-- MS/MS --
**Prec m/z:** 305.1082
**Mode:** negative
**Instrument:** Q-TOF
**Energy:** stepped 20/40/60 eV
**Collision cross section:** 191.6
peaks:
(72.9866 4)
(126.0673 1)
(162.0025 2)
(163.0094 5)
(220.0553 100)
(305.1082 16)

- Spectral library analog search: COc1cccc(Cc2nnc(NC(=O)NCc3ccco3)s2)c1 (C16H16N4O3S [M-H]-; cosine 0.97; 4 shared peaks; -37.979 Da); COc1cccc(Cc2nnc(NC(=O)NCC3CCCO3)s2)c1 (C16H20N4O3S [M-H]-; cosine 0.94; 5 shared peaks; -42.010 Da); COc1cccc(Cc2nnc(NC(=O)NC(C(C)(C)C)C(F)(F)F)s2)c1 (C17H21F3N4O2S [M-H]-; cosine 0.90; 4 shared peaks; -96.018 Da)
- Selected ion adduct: [M-H]-
- Predicted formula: C14H18N4O2S
- Major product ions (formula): 220.0553 C10H10N3OS-, 163.0094 C6H3N4S-
- Translate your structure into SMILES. COc1cccc(Cc2nnc(NC(=O)NC(C)C)s2)c1
